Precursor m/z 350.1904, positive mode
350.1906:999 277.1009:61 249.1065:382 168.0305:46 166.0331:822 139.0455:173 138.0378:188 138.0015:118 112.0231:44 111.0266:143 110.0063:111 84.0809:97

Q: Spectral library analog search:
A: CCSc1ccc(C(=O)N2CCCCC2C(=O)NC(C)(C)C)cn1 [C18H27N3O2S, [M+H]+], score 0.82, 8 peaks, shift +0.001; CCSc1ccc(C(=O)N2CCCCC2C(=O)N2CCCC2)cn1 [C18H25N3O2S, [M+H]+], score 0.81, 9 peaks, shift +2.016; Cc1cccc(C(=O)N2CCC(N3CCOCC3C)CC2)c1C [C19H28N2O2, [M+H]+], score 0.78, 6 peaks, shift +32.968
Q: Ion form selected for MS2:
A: [M+H]+
Q: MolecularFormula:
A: C18H27N3O2S
Q: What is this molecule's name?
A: N-tert-butyl-1-[2-(ethylsulfanyl)pyridine-4-carbonyl]piperidine-2-carboxamide
Q: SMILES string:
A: CCSc1cc(C(=O)N2CCCCC2C(=O)NC(C)(C)C)ccn1
Q: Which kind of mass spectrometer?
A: Bruker timsTOF Pro 2
Q: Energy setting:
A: 20/40/60 eV combined
Q: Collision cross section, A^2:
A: 189.4
